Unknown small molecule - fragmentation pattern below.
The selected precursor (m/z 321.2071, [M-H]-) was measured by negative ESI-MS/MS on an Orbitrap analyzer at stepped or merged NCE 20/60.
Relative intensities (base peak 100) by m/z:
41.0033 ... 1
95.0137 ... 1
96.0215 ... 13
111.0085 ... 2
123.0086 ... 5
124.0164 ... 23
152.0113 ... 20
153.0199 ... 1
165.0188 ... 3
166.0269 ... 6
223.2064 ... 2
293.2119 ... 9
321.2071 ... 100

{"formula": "C19H30O4", "smiles": "C1(O)=CC(=O)C(O)=C(CCCCCCCCCCCCC)C1=O", "name": "Rapanone", "reported_from": "Embelia ribes, Ardisia guianensis, among others"}
